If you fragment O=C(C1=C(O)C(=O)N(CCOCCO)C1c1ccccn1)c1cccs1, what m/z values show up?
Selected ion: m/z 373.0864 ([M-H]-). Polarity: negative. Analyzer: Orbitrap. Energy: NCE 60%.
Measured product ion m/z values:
m/z 59.0132 (5)
m/z 82.9954 (16)
m/z 184.0214 (18)
m/z 185.0298 (5)
m/z 186.0372 (100)
m/z 214.0320 (14)
